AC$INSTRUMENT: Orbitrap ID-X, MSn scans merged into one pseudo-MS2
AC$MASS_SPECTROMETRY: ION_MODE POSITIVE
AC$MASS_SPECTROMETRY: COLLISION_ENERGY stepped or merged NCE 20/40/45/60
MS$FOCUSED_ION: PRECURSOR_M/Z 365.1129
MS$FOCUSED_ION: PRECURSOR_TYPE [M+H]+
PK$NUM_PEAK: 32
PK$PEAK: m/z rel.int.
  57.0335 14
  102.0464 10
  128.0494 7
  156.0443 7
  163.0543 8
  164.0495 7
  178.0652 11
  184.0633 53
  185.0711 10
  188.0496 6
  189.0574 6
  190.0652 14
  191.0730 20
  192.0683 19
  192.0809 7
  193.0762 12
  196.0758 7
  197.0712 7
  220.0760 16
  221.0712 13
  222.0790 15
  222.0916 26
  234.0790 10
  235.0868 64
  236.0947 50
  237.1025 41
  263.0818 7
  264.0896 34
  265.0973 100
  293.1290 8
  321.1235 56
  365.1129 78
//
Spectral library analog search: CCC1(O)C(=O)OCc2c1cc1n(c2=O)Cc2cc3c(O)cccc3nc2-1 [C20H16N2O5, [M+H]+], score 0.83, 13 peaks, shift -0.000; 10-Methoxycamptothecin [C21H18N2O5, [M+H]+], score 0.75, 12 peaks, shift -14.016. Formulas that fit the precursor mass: C20H16N2O5 (-0.8 ppm), C13H21F4O5P (-1.8 ppm), C13H19ClF2N6S (+2.1 ppm), C13H21F5N2S2 (-2.8 ppm); 62 CHNOPSFCl formulas within 5 ppm. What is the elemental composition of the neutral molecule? C20H16N2O5. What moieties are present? lactone; phenol; alcohol; benzene ring; pyridine. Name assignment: 10-Hydroxycamptothecin. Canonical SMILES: CCC1(O)C(=O)OCc2c1cc1n(c2=O)Cc2cc3cc(O)ccc3nc2-1. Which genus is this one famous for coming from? Camptotheca.
